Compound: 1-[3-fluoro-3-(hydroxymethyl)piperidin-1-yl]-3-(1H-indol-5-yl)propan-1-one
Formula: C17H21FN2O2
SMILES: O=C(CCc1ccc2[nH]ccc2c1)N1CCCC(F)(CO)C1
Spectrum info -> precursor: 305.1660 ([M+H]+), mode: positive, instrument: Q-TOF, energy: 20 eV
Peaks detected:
peak_mz:
96.0811, 114.0916, 130.0655, 134.0980, 172.0766, 285.1605, 305.1667
rel. int.:
71, 135, 307, 1000, 243, 27, 662
label:
C6H10N+, C6H12NO+, C9H8N+, C6H13FNO+, C8H11FNO2+, C17H21N2O2+, C17H22FN2O2+
